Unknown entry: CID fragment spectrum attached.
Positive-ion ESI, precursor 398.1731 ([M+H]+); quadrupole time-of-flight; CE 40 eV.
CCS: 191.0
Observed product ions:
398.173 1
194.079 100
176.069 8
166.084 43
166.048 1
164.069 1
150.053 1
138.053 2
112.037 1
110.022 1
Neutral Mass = 397.1647
Fragments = 194.079 C8H11F3NO+, 176.069 C8H9F3N+, 166.084 C7H11F3N+
Formula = C16H26F3N3O3S
Smiles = O=C(C1CCN(CC(F)(F)F)CC1)N1CC(S(=O)(=O)NC2CCCC2)C1
